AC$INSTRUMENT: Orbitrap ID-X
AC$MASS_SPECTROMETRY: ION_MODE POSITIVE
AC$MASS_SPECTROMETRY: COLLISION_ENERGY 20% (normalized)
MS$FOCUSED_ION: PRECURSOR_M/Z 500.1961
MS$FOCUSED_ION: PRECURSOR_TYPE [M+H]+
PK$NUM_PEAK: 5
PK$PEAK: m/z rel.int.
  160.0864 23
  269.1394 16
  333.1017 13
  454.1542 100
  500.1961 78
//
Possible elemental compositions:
C24H29N5O5S (-0.2 ppm), C17H31F6N5OS2 (+2.8 ppm), C27H28F3N3OS (-3.4 ppm); 156 CHNOPSFCl formulas within 5 ppm
What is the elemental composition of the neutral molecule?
C24H29N5O5S
Peak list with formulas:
454.1542 C22H24N5O4S+; 333.1017 C15H17N4O3S+; 269.1394 C15H17N4O+; 160.0864 C9H10N3+
From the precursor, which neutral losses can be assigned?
C2H6O (ethanol) to 454.1542
Note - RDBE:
13
SMILES:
CCOC(=O)c1c(C)[nH]c(C)c1S(=O)(=O)N1CCC(C(=O)N2CCn3c2nc2ccccc23)CC1
